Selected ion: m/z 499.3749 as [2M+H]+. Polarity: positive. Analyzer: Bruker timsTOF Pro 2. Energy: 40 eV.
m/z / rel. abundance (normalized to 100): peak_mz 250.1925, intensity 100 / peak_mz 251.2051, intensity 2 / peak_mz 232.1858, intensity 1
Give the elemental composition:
C14H23N3O
Deduce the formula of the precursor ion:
C28H47N6O2+
Annotated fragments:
250.1925 C14H24N3O+
